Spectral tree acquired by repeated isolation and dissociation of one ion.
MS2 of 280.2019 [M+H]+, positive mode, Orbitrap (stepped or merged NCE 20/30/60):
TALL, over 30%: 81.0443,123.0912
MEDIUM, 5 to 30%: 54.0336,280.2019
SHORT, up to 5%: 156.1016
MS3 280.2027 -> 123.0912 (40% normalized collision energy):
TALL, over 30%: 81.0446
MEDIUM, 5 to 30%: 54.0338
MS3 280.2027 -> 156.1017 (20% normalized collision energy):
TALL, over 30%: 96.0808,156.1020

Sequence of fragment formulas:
C15H26N3O2+ -(C8H15NO2)-> C7H11N2+
C15H26N3O2+ -(C7H12N2)-> C8H14NO2+
Question: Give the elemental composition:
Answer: C15H25N3O2
Question: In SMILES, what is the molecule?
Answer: CC(C)n1cc(CN2CCCC(CCC(=O)O)C2)cn1
